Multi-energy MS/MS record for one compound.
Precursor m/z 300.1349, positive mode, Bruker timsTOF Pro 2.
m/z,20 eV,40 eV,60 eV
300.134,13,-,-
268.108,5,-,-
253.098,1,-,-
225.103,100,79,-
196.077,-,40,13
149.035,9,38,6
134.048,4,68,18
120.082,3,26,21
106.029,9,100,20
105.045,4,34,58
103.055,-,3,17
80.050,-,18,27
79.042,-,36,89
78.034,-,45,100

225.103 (C14H13N2O+) rules the low-energy spectrum, and 78.034 (C5H4N+) rules the high-energy one.
Adduct	[M+H]+
Fragments	225.103 C14H13N2O+; 134.048 C7H6N2O+; 120.082 C8H10N+; 106.029 C6H4NO+; 105.045 C6H5N2+; 103.055 C8H7+; 80.050 C5H6N+; 79.042 C5H5N+
Formula	C16H17N3O3
Name	N-methoxy-3-phenyl-2-[(pyridin-3-yl)formamido]propanamide
Smiles	CONC(=O)C(Cc1ccccc1)NC(=O)c1cccnc1
